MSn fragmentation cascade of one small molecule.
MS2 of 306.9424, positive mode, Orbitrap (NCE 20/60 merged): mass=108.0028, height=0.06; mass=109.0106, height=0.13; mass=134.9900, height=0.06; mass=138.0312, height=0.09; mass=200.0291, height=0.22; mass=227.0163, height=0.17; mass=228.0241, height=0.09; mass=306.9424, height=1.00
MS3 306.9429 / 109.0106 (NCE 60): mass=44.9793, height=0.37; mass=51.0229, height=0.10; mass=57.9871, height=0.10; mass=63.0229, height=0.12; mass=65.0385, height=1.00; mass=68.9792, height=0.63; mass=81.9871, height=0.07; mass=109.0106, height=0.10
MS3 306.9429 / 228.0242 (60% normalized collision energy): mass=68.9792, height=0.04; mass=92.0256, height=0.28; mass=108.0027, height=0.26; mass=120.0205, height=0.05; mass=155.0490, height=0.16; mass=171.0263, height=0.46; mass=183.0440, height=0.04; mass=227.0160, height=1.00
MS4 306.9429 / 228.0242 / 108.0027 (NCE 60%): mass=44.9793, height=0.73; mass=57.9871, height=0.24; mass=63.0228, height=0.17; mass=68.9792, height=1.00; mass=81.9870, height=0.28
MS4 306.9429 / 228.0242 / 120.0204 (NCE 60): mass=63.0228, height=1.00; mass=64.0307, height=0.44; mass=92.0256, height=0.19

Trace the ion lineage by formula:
C13H8BrO2S+, minus Br gives C13H8O2S+
What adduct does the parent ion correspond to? [M+H]+. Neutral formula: C13H7BrO2S. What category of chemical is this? 1-benzopyrans. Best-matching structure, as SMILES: O=c1cc(-c2cccs2)oc2ccc(Br)cc12.
